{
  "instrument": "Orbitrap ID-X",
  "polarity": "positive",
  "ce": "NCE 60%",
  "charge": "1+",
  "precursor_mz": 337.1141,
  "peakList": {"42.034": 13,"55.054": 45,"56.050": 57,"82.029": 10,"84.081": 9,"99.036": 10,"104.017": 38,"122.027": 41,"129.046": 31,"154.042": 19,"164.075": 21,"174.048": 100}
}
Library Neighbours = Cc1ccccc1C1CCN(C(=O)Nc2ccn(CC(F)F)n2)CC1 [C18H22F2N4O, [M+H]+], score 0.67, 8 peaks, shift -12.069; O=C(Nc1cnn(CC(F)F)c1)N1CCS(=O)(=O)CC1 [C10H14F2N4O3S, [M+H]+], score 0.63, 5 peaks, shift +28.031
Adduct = [M+H]+
Neutral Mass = 336.1068
Candidate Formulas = C12H18F2N4O3S (+0.2 ppm), C16H23Cl2FO2 (+2.7 ppm), C9H19F3N4O4S (-3.2 ppm); 41 CHNOPSFCl formulas within 5 ppm
Formula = C12H18F2N4O3S
Smiles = CC1CCN(C(=O)Nc2cnn(CC(F)F)c2)CCS1(=O)=O
